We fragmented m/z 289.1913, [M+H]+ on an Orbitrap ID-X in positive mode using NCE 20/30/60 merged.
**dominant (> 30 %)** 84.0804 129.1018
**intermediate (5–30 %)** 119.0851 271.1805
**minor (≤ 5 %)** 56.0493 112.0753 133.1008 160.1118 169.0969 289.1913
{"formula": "C17H24N2O2", "fragments": "129.1018 C6H13N2O+; 119.0851 C9H11+; 84.0804 C5H10N+", "rdbe": "7", "smiles": "Cc1ccc(CCC(=O)NC2CCCCNC2=O)c(C)c1"}
